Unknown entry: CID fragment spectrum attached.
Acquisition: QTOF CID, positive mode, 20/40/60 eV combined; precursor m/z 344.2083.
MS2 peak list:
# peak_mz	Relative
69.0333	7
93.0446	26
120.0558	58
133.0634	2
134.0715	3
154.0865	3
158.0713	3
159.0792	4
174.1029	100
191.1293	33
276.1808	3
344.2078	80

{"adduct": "[M+H]+", "fragments": "191.1293 C10H15N4+, 174.1029 C10H12N3+, 120.0558 C6H6N3+", "formula": "C18H25N5O2", "groups": "amide, pyridine", "smiles": "CC(C)C(NC(=O)CCCNC(=O)C1CC1)c1nnc2ccccn12"}
